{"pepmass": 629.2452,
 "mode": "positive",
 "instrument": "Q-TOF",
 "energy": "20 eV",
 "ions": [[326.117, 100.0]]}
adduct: [2M+Na]+
formula: C17H18FNO3
